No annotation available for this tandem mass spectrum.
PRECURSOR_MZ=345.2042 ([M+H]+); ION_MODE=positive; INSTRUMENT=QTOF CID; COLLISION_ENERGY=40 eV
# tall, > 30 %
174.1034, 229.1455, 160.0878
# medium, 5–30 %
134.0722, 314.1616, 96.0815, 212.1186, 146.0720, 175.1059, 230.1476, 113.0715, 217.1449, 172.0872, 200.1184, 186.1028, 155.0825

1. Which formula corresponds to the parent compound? C17H24N6O2
2. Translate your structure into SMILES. CNC(=O)NC(=O)CCN1CCCN(c2nc3ccccc3[nH]2)CC1
